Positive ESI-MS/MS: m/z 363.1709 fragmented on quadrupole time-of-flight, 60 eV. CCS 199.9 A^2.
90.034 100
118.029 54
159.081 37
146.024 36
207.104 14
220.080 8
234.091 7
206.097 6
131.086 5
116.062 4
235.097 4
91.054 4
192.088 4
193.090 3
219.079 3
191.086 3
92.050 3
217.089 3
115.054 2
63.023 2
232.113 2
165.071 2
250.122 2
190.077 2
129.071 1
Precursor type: [M+H]+
Candidate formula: C22H22N2O3
Which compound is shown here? N-cyclopropyl-3-[2-(6,7-dimethyl-1-benzofuran-3-yl)acetamido]benzamide
Putative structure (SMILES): Cc1ccc2c(CC(=O)Nc3cccc(C(=O)NC4CC4)c3)coc2c1C
